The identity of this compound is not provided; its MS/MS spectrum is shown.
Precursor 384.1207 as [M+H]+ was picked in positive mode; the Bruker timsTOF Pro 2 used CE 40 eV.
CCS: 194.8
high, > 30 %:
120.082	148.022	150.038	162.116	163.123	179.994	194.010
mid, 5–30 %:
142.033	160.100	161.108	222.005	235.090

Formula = C20H21N3OS2
Groups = amide, aniline nitrogen, thioether, benzene ring, piperazine, thiazole
Smiles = c1cccc(N2CCN(C(=O)CSCc3nc4ccccc4s3)CC2)c1
